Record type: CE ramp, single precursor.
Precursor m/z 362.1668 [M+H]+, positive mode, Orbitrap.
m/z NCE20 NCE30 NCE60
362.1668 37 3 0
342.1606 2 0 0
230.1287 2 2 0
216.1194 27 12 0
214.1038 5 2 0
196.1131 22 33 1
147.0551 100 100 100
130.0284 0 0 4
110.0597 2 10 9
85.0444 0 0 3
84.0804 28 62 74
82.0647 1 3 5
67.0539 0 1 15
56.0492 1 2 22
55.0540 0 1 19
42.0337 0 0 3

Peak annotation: 216.1194 C11H16F2NO+; 196.1131 C11H15FNO+; 147.0551 C8H7N2O+; 110.0597 C6H8NO+; 84.0804 C5H10N+; 67.0539 C5H7+; 56.0492 C3H6N+; 55.0540 C4H7+. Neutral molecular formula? C19H21F2N3O2. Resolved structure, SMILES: O=C(CC1CC(F)(F)C1)N1CCC(n2cnc3ccccc3c2=O)CC1.
